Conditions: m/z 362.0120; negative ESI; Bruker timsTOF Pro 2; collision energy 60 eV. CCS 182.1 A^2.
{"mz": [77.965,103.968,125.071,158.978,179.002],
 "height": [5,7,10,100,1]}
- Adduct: [M-H]-
- Possible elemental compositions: C13H15Cl2N3O3S (-5.1 ppm), C9H12F3N3O5S2 (+6.1 ppm), C9H16ClFN3O5PS (-7.7 ppm), C17H12ClFNO3P (-9.5 ppm); 135 CHNOPSFCl formulas within 10 ppm
- Provide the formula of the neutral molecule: C13H15Cl2N3O3S
- Which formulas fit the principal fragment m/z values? 158.978 C7H5Cl2-; 125.071 C6H9N2O-; 77.965 NO2S-
- Substructures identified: sulfonamide; benzene ring; aryl chloride
- Tentative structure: CC(C)(C)c1nc(NS(=O)(=O)Cc2ccc(Cl)cc2Cl)no1
